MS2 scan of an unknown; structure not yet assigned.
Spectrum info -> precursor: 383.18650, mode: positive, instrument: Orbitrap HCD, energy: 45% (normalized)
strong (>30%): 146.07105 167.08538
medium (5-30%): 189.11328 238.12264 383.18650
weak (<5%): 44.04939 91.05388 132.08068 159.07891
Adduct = [M+H]+
Formula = C24H22N4O
Smiles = O=C(NCCn1cc(-c2cccnc2)cn1)C(c1ccccc1)c1ccccc1
